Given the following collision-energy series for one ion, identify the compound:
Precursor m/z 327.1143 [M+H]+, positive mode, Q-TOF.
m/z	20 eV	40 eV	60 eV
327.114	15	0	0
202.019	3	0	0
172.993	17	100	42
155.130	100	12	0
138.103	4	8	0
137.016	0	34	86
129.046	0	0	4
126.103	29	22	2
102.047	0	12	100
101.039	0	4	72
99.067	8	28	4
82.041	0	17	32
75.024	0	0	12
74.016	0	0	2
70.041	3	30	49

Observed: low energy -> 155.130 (C7H15N4+) base peak; high energy -> 102.047 (C8H6+) base peak.
{"fragments": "172.993 C8H7Cl2+, 155.130 C7H15N4+, 137.016 C8H6Cl+, 126.103 C6H12N3+, 102.047 C8H6+, 101.039 C8H5+, 99.067 C3H7N4+, 82.041 C3H4N3+", "formula": "C15H20Cl2N4", "smiles": "CC(C)Cn1ncnc1CNC(C)c1ccc(Cl)cc1Cl"}
